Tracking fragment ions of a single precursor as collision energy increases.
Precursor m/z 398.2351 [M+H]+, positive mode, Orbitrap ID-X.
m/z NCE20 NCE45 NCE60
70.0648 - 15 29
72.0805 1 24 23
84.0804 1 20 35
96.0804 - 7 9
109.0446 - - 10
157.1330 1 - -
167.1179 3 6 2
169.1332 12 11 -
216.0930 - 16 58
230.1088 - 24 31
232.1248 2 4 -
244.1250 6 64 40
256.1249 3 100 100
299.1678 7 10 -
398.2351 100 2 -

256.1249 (C15H15FN3+) becomes the base peak at high energy, while 398.2351 (C22H29FN5O+) holds that role at low energy.
{"fragments": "299.1678 C17H20FN4+, 256.1249 C15H15FN3+, 244.1250 C14H15FN3+, 230.1088 C13H13FN3+, 216.0930 C12H11FN3+, 169.1332 C9H17N2O+, 84.0804 C5H10N+, 72.0805 C4H10N+", "formula": "C22H28FN5O", "smiles": "O=C(CN1CCCN(c2ccnc(Cc3ccc(F)cc3)n2)CC1)N1CCCC1"}
